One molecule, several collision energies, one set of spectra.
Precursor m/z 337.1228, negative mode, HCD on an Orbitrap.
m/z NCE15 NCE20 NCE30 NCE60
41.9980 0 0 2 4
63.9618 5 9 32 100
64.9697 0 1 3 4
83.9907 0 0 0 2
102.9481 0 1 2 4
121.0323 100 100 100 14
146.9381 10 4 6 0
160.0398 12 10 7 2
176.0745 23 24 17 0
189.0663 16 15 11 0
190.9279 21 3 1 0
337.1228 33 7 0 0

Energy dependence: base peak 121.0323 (C4H9O2S-) at low CE -> 63.9618 (O2S-) at high CE.
adduct	[M-H]-
fragments	189.0663 C10H9N2O2-, 176.0745 C7H14NO2S-, 160.0398 C9H6NO2-, 121.0323 C4H9O2S-, 63.9618 O2S-
formula	C16H22N2O4S
smiles	CC(C)CS(=O)(=O)C1CN(C(=O)CNC(=O)c2ccccc2)C1
